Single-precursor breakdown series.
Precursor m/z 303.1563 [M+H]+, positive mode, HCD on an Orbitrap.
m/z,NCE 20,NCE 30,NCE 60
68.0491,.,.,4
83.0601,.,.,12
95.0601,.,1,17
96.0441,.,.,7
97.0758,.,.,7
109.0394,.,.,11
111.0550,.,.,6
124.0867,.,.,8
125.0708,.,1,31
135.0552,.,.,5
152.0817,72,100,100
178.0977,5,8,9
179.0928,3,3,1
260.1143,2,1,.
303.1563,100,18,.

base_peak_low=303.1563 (C14H19N6O2+); base_peak_high=152.0817 (C7H10N3O+)
{"formula": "C14H18N6O2", "smiles": "COc1ccnc(N2CCN(c3nccn(C)c3=O)CC2)n1"}
